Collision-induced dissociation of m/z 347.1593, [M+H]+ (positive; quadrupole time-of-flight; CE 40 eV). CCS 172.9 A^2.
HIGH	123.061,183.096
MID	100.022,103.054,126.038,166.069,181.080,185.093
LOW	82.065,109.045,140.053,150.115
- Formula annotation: C19H23FN2OS
- SMILES: Cc1csc(C2CCN(C(=O)CC(C)c3ccc(F)cc3)CC2)n1
